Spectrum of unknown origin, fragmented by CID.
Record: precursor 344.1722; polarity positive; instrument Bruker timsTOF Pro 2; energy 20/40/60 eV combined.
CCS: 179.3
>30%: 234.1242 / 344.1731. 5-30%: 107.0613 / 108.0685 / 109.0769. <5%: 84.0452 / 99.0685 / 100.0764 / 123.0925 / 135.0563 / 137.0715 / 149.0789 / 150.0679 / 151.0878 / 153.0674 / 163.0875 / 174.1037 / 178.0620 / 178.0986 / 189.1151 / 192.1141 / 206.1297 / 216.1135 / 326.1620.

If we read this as [M+H]+, the neutral should be 344.1722 - 1.0073 = 343.1649 Da.
Tolerance 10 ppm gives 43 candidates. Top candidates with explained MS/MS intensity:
C17H21N5O3 +1.4 ppm, 100%
C15H26N3O4P -3.4 ppm, 100%
C11H22N9O2P +4.4 ppm, 100%
Parsimony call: C17H21N5O3 (+1.4 ppm, RDBE 10) beats C15H26N3O4P, which covers the fragments equally but needs more heteroatom kinds.
Fragment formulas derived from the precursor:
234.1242 C12H16N3O2+, loss of C5H6N2O
206.1297 C11H16N3O+, loss of C6H6N2O2
150.0679 C7H8N3O+, loss of C10H14N2O2
123.0925 C7H11N2+, loss of C10H11N3O3
109.0769 C6H9N2+, loss of C11H13N3O3
108.0685 C6H8N2+, loss of C11H14N3O3
107.0613 C6H7N2+, loss of C11H15N3O3
Candidate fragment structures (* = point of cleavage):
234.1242 *C1C(C)OCCN1C(=O)c1cc(C)nc(C)n1
150.0679 *N(*)C(=O)c1cc(C)nc(C)n1
109.0769 *c1cc(C)nc(C)n1
108.0685 *c1cc(C)nc(C)n1
ID: Cc1cc(C(=O)N2CCOC(C)C2c2nc(C3CC3)no2)nc(C)n1  FORMULA: C17H21N5O3
